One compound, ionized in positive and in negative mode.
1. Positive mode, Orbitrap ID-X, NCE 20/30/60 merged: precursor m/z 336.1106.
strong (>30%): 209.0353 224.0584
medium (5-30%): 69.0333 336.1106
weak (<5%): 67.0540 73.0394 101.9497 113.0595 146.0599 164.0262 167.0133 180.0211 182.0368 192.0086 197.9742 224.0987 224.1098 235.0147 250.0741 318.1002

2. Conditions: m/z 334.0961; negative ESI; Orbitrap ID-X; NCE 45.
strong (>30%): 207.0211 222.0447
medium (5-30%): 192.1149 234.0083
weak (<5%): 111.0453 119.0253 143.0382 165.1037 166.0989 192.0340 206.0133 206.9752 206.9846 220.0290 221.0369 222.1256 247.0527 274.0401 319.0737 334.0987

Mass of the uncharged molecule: 335.1033 from 336.1106 as [M+H]+, 335.1034 from 334.0961 as [M-H]-.
Question: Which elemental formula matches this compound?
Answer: C16H18ClN3O3
Question: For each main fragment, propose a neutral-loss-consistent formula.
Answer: from the [M+H]+ precursor, 224.0584 C10H11ClN3O+; 209.0353 C12H5N2O2+; 69.0333 C4H5O+; 67.0540 C5H7+
Question: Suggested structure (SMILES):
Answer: C1OCCC1CC(=O)Nc1cc(-c2cc(Cl)ccc2OC)[nH]n1
